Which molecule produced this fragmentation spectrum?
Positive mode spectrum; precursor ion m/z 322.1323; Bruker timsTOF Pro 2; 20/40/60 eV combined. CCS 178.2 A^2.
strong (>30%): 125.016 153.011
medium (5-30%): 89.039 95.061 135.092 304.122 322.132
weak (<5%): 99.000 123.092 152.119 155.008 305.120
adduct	[M+H]+
neutral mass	321.1244
precursor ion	C16H21ClN3O2+
fragments	304.122 C16H19ClN3O+, 153.011 C8H6ClO+, 125.016 C7H6Cl+
diagnostic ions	125.016 = chlorobenzyl
formula	C16H20ClN3O2
rdbe	8
groups	amide; alcohol; benzene ring; pyrazole; aryl chloride
smiles	Cc1ccc(C(=O)NCC(CO)Cc2cnn(C)c2)c(Cl)c1
name	2-chloro-N-{3-hydroxy-2-[(1-methyl-1H-pyrazol-4-yl)methyl]propyl}-4-methylbenzamide
